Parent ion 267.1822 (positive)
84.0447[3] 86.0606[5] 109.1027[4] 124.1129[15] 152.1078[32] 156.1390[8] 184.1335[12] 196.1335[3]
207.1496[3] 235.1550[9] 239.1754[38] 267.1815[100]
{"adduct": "[M+H]+", "candidate_formulas": "C10H23FN4O3 (-1.9 ppm), C13H22N4O2 (+2.4 ppm), C11H27N2O3P (-3.8 ppm), C8H23ClN8 (+5.6 ppm), C12H26O6 (+7.5 ppm); 6 CHNOPSFCl formulas within 10 ppm", "formula": "C13H22N4O2", "groups": "amide; methoxy", "smiles": "COCCC1CCCCN(C(=O)c2cnnn2C)C1", "name": "3-(2-methoxyethyl)-1-(1-methyl-1H-1,2,3-triazole-5-carbonyl)azepane", "instrument": "Bruker timsTOF Pro 2", "collision_energy": "20 eV", "ccs": "160.7"}
